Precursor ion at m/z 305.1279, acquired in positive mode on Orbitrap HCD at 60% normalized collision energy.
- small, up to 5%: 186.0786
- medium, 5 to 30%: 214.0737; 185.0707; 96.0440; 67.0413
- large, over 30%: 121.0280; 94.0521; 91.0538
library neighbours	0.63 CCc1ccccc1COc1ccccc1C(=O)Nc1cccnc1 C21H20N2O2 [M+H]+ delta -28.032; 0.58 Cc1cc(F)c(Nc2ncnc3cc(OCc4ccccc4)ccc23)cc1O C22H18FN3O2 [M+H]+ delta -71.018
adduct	[M+H]+
formula	C19H16N2O2
fragments	214.0737 C12H10N2O2+, 185.0707 C11H9N2O+, 121.0280 C7H5O2+, 94.0521 C5H6N2+, 91.0538 C7H7+
smiles	O=C(Nc1cccnc1)c1ccc(OCc2ccccc2)cc1
name	4-(benzyloxy)-N-(pyridin-3-yl)benzamide
